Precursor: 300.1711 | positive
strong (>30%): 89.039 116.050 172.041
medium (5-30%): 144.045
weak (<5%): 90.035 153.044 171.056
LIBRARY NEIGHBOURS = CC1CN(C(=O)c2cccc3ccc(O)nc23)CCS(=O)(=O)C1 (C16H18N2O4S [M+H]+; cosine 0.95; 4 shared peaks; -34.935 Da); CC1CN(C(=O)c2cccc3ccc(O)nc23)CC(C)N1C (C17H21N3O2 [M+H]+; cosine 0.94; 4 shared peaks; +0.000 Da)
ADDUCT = [M+H]+
FORMULA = C17H21N3O2
RDBE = 9
SMILES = CN1CCN(C(=O)c2cccc3ccc(O)nc23)CC1(C)C
INSTRUMENT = Bruker timsTOF Pro 2
COLLISION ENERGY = 60 eV
CCS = 164.7
